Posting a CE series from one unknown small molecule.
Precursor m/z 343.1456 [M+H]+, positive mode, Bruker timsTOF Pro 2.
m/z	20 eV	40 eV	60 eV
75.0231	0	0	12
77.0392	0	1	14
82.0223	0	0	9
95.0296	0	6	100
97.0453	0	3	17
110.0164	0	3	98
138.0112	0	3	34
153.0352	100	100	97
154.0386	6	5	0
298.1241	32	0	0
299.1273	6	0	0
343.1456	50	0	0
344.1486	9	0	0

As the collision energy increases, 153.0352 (C8H6FO2+) gives way to 95.0296 (C6H4F+) as the dominant ion.
Fragments	298.1241 C18H17FNO2+; 153.0352 C8H6FO2+; 138.0112 C7H3FO2+; 110.0164 C6H3FO+; 97.0453 C6H6F+; 95.0296 C6H4F+; 75.0231 C6H3+
Formula	C19H19FN2O3
Smiles	COc1ccc(F)cc1C(=O)N1CCC(C(N)=O)(c2ccccc2)C1
